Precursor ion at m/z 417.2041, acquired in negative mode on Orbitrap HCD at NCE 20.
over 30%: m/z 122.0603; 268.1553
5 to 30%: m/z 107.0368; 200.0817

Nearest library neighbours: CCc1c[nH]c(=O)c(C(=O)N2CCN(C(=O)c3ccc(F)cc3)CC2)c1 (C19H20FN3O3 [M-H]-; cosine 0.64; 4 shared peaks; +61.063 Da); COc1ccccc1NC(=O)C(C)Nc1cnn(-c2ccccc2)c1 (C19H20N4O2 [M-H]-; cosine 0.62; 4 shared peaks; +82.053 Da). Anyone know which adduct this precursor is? [M-H]-. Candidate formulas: C23H26N6O2 (-0.8 ppm), C20H32F2N2O3S (+2.9 ppm), C14H34N4O8S (+3.9 ppm), C28H31FS (-4.0 ppm); 62 CHNOPSFCl formulas within 5 ppm. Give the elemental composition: C23H26N6O2. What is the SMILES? COc1ccccc1NC(=O)Nc1cccc(-c2ccc(N3CCN(C)CC3)nn2)c1.
